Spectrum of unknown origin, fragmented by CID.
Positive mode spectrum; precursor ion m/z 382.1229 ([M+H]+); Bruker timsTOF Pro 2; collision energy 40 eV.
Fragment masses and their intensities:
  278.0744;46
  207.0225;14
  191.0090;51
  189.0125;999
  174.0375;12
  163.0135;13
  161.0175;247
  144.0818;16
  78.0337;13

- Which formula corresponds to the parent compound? C20H19N3O3S
- Candidate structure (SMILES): COC(=O)CCN(C(=O)c1csc(-c2ccccn2)n1)c1ccccc1C
- Identify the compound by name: methyl 3-[N-(2-methylphenyl)-1-[2-(pyridin-2-yl)-1,3-thiazol-4-yl]formamido]propanoate
